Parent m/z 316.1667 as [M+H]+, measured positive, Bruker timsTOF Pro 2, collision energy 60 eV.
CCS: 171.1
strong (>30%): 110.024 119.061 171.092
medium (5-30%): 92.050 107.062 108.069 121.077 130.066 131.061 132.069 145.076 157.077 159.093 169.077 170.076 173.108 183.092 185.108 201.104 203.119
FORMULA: C17H21N3O3
RDBE: 9
SMILES: OCC1CCN(c2ccccc2NC(=O)c2ncoc2C)CC1
